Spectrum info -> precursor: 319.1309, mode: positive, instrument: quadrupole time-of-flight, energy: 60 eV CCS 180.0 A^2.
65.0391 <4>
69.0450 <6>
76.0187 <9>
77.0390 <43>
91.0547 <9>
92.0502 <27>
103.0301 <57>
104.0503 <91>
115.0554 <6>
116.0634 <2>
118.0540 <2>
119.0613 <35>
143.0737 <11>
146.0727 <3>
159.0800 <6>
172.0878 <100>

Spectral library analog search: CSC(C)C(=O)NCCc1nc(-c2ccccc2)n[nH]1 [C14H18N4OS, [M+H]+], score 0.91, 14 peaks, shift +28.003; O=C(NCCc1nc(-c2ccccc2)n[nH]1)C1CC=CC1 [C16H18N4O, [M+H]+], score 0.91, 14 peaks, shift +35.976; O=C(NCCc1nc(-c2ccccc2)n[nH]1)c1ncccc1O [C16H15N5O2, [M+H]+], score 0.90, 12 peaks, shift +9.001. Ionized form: [M+H]+. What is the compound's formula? C17H14N6O. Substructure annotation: amide; nitrile; benzene ring; pyridine. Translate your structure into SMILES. N#Cc1ccc(C(=O)NCCc2nc(-c3ccccc3)n[nH]2)nc1.
